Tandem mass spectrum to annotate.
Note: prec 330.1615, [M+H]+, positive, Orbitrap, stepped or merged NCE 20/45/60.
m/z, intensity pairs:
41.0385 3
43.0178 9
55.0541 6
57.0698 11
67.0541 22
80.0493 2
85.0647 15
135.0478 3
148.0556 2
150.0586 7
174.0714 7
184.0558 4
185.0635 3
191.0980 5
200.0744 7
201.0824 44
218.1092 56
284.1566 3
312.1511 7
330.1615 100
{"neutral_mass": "329.1540", "precursor_ion": "C18H21FN3O2+", "fragments": "218.1092 C12H13FN3+, 201.0824 C12H10FN2+, 67.0541 C5H7+", "diagnostic_ions": "57.0698 = butyl cation", "formula": "C18H20FN3O2", "rdbe": "10", "groups": "amide; benzene ring; pyrazole; aryl fluoride", "smiles": "O=C(Nc1nn(-c2ccc(F)cc2)c2c1CCC2)C1CCOCC1"}
